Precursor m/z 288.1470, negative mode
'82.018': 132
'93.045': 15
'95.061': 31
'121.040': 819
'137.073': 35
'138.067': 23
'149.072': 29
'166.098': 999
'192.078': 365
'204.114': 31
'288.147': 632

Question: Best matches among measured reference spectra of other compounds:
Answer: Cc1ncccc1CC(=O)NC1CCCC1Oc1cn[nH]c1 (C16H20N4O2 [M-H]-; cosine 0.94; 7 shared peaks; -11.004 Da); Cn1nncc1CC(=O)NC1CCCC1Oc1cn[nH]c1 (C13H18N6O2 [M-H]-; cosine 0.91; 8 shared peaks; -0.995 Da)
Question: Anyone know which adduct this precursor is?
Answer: [M-H]-
Question: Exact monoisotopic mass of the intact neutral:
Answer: 289.1539
Question: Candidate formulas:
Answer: C14H19N5O2 (+1.4 ppm), C9H22F3N5S (-1.8 ppm), C11H20FN5O3 (-2.6 ppm); 12 CHNOPSFCl formulas within 10 ppm
Question: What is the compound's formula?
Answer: C14H19N5O2
Question: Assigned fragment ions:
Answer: 204.114 C11H14N3O-, 192.078 C9H10N3O2-, 166.098 C8H12N3O-, 137.073 C7H9N2O-, 121.040 C6H5N2O-, 95.061 C5H7N2-
Question: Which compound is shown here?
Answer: 2-(1-methyl-1H-pyrazol-5-yl)-N-[(1S,2R)-2-(1H-pyrazol-4-yloxy)cyclopentyl]acetamide
Question: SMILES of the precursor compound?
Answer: Cn1nccc1CC(=O)NC1CCCC1Oc1cn[nH]c1
Question: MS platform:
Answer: Bruker timsTOF Pro 2
Question: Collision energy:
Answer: 20 eV
